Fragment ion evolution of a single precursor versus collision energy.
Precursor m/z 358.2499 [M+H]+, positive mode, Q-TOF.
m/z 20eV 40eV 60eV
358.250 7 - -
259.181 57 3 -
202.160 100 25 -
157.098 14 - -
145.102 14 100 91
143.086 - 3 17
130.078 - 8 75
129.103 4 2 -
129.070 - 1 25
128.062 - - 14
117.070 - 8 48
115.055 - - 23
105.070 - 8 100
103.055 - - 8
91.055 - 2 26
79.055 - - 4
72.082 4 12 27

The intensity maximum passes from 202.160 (C14H20N+) at low energy to 105.070 (C8H9+) at high energy.
Fragments: 259.181 C16H23N2O+; 202.160 C14H20N+; 157.098 C7H13N2O2+; 145.102 C11H13+; 143.086 C11H11+; 130.078 C10H10+; 129.070 C10H9+; 128.062 C10H8+
Formula: C21H31N3O2
Smiles: Cc1ccccc1C1CC(N(C(=O)CNC(=O)C(N)C(C)C)C2CC2)C1
